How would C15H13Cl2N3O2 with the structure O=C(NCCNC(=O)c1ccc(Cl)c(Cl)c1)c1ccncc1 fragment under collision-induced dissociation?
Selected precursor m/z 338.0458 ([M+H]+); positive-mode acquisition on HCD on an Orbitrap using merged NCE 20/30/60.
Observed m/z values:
(44.049,3)
(78.033,7)
(79.041,2)
(80.049,4)
(94.064,3)
(106.028,12)
(121.075,10)
(123.055,15)
(131.060,3)
(148.087,21)
(149.071,21)
(162.970,5)
(172.955,100)
(215.014,9)
(215.998,19)
(338.045,87)
